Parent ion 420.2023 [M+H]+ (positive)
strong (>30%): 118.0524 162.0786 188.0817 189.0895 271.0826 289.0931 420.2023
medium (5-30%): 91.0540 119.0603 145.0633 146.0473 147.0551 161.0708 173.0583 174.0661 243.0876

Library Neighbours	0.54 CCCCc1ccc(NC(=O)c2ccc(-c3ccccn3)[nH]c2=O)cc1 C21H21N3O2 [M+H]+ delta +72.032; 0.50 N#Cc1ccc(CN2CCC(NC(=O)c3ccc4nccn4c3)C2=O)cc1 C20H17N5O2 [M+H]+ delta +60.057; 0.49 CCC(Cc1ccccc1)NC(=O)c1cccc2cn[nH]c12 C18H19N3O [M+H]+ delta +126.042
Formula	C23H25N5O3
Fragments	271.0826 C13H11N4O3+, 243.0876 C12H11N4O2+, 91.0540 C7H7+
Smiles	C1CN(c2ccc(OC)cc2)c2nnc(C(=O)NC(C)CCc3ccccc3)c(=O)n21
Instrument	Orbitrap ID-X, MSn scans merged into one pseudo-MS2
Collision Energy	stepped or merged NCE 20/40/45/60
